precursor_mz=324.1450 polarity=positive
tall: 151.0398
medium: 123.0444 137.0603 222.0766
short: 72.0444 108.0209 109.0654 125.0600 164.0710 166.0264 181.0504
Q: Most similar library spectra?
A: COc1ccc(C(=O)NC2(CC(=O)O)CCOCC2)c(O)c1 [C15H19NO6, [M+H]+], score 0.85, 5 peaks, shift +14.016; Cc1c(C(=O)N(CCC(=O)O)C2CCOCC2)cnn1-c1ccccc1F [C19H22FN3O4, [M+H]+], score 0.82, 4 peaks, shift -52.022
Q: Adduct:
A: [M+H]+
Q: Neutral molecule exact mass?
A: 323.1369
Q: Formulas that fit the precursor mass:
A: C13H22FNO7 (-0.9 ppm), C16H21NO6 (+2.6 ppm), C12H20F3N5S (-4.4 ppm), C11H22ClN5O4 (+5.2 ppm); 32 CHNOPSFCl formulas within 10 ppm
Q: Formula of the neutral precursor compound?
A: C16H21NO6
Q: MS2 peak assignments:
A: 222.0766 C11H12NO4+, 151.0398 C8H7O3+, 137.0603 C8H9O2+
Q: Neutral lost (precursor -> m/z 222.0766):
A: C5H10O2
Q: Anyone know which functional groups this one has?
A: ester, amide, methoxy, benzene ring
Q: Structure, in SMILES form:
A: CNC(=O)COc1ccc(C(=O)OCC2(C)COC2)cc1OC
Q: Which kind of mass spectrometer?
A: Bruker timsTOF Pro 2
Q: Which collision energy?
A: 40 eV
Q: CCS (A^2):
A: 181.8
